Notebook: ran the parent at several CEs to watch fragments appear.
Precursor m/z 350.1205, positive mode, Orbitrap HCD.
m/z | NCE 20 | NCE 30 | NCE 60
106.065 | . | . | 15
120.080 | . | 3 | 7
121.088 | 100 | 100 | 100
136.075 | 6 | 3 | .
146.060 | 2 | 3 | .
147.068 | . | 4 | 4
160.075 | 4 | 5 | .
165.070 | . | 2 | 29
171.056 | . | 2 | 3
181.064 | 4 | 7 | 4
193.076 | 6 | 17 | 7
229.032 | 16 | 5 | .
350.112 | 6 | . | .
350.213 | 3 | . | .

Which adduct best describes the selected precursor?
[M+H]+
Suggest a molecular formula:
C21H19NO2S
Compound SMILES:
Cc1cc(C)cc(NS(=O)(=O)c2ccc3c(c2)Cc2ccccc2-3)c1
